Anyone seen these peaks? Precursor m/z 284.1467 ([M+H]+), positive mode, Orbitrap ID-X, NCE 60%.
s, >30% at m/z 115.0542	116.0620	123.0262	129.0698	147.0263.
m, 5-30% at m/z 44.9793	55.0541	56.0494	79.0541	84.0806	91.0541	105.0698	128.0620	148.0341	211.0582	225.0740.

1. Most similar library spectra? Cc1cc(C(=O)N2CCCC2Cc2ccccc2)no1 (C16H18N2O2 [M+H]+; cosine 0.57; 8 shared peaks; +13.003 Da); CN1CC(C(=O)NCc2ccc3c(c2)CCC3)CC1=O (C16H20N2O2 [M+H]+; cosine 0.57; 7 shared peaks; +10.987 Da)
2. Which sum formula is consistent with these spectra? C18H21NS
3. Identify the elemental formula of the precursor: C18H22NS+
4. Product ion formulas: 211.0582 C14H11S+, 147.0263 C9H7S+, 129.0698 C10H9+, 123.0262 C7H7S+, 116.0620 C9H8+, 115.0542 C9H7+, 91.0541 C7H7+, 56.0494 C3H6N+
5. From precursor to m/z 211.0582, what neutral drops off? C4H11N
6. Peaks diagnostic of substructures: 91.0541 = benzyl/tropylium, 84.0806 = tetrahydropyridinium (piperidine type)
7. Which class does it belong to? Phenylpiperidines
8. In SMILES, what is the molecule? Cc1ccc(Sc2ccccc2C2CCNCC2)cc1
9. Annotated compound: Tedatioxetine
